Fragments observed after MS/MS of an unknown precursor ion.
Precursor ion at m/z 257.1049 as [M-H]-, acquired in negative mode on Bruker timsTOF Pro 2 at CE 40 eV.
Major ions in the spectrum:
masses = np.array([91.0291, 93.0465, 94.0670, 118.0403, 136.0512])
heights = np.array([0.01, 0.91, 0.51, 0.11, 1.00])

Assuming [M-H]-, what neutral mass results? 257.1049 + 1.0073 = 258.1122 Da.
Candidates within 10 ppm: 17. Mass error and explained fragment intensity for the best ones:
C13H14N4O2 +1.9 ppm, 100%
C10H15FN4O3 -2.5 ppm, 100%
C8H15ClN8 +5.3 ppm, 100%
While C13H14N4O2 and C8H15ClN8 explain an equal share of the peaks, the assignment goes to C13H14N4O2 (+1.9 ppm, RDBE 9).
How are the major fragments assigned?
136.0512 C6H6N3O-, loss of C7H7NO
118.0403 C6H4N3-, loss of C7H9NO2
94.0670 C6H8N-, loss of C7H5N3O2
93.0465 C5H5N2-, loss of C8H8N2O2
Portions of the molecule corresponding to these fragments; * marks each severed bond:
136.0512 *Nc1cccc(C(N)=O)n1
94.0670 *c1cc(C)[nH]c1C
93.0465 *Nc1cccc(*)n1
Output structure Cc1cc(C(=O)Nc2cccc(C(N)=O)n2)c(C)[nH]1, formula C13H14N4O2.
